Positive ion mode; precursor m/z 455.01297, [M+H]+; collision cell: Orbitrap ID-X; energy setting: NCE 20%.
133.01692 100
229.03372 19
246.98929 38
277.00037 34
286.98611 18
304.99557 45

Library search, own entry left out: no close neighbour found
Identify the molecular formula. C18H15ClN2O6S2
Annotate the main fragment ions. 246.98929 C12H7O2S2+; 133.01692 C4H6ClN2O+
Which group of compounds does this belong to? Organoheterocyclic compounds / Benzodioxoles
Library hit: Sitaxsentan
Structure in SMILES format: Cc1cc2c(cc1CC(=O)c1sccc1S(=O)(=O)Nc1onc(C)c1Cl)OCO2
